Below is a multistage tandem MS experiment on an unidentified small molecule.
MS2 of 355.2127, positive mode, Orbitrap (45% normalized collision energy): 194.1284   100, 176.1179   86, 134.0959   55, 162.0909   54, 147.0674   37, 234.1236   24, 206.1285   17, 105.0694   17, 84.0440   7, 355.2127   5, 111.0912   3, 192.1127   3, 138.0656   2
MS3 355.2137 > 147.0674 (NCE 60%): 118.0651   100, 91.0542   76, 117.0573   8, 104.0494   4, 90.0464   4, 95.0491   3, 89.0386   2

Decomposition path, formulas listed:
C20H27N4O2+ -(C13H20O2)-> C7H7N4+
In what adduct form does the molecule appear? [M+H]+
Which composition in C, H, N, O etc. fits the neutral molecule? C20H26N4O2
Name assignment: N-METHYL-2-[4-METHYL-6-OXO-2-(PIPERIDIN-1-YL)-1,6-DIHYDROPYRIMIDIN-1-YL]-N-(3-METHYLPHENYL)ACETAMIDE
Predicted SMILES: Cc1cccc(N(C)C(=O)Cn2c(N3CCCCC3)nc(C)cc2=O)c1
